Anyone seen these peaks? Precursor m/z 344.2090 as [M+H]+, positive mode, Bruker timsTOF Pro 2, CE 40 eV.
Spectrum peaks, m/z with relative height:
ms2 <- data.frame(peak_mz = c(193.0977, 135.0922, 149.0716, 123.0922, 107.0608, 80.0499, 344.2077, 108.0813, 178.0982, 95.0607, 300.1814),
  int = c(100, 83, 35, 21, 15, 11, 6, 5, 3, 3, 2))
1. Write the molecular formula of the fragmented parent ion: C18H26N5O2+
2. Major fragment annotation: 193.0977 C10H13N2O2+; 149.0716 C8H9N2O+; 135.0922 C8H11N2+; 123.0922 C7H11N2+; 107.0608 C6H7N2+
3. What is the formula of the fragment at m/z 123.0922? C7H11N2+
4. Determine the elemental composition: C18H25N5O2
5. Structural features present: amide; imidazole; pyrazole
6. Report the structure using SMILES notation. CCn1cnc2c1CCN(C(=O)c1nn(C)c3c1CC(C)OC3C)C2
